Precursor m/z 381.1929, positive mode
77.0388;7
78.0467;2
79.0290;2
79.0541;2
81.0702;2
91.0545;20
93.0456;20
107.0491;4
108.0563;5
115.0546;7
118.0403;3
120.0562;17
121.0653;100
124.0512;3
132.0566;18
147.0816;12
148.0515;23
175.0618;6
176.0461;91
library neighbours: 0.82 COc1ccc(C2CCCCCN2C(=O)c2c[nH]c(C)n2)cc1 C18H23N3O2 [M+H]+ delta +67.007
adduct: [M+H]+
formula: C21H24N4O3
rdbe: 12
smiles: c1cc(C2CCCCCN2C(=O)c2cnc3c(cnn3C)c2O)ccc1OC
instrument: Bruker timsTOF Pro 2
collision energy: 60 eV
ccs: 185.2
